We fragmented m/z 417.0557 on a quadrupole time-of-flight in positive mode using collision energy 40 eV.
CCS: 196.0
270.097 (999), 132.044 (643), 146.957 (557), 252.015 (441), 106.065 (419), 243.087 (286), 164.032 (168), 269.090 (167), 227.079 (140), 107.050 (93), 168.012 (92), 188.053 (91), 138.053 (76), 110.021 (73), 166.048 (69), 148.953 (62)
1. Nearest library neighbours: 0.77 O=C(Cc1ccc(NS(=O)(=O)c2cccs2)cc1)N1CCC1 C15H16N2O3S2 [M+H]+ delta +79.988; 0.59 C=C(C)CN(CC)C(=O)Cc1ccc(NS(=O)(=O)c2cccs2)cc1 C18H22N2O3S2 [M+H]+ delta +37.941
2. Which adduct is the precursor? [M+H]+
3. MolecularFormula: C17H15F3N2O3S2
4. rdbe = 10
5. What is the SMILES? C#CCN(CC(F)(F)F)C(=O)Cc1ccc(NS(=O)(=O)c2cccs2)cc1
6. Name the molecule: N-(prop-2-yn-1-yl)-2-[4-(thiophene-2-sulfonamido)phenyl]-N-(2,2,2-trifluoroethyl)acetamide
